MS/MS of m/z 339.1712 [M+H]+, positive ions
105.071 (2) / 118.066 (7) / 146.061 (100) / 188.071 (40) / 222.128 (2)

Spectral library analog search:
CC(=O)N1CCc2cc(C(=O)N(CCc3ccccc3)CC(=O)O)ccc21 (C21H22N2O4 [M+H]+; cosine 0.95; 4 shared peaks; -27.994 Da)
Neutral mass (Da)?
338.1630
Which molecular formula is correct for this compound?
C20H22N2O3
What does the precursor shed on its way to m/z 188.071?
C9H13NO
Please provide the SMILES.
COCc1ccccc1CNC(=O)c1ccc2c(c1)CCN2C(C)=O
Library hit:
1-acetyl-N-{[2-(methoxymethyl)phenyl]methyl}-2,3-dihydro-1H-indole-5-carboxamide
Instrument:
Bruker timsTOF Pro 2
CE:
40 eV
CCS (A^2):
186.0
